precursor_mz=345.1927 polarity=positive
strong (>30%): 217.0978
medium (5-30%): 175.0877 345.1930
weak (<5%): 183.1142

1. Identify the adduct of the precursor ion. [M+H]+
2. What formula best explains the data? C18H24N4O3
3. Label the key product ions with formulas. 217.0978 C12H13N2O2+; 175.0877 C10H11N2O+
4. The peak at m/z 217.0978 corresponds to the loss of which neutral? C6H12N2O
5. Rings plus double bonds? 9
6. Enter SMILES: C(=O)(CCn1c(=O)n(CC)c2ccccc21)N1CCNC(=O)C1(C)C
7. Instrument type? Bruker timsTOF Pro 2
8. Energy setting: 20 eV
9. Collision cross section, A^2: 184.0
